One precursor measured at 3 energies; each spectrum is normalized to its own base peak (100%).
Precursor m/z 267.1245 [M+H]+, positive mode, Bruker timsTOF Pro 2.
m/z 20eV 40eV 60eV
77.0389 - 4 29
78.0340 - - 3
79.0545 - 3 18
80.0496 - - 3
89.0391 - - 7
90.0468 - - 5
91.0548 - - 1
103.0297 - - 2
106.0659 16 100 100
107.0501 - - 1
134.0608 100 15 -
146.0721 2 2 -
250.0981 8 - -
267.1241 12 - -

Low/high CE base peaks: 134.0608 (C8H8NO+) / 106.0659 (C7H8N+).
- Label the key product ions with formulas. 134.0608 C8H8NO+, 106.0659 C7H8N+, 79.0545 C6H7+, 77.0389 C6H5+
- Which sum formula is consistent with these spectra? C15H14N4O
- What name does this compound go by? 4-{[(5-cyanopyridin-2-yl)(methyl)amino]methyl}benzamide
- In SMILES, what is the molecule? CN(Cc1ccc(C(N)=O)cc1)c1ccc(C#N)cn1
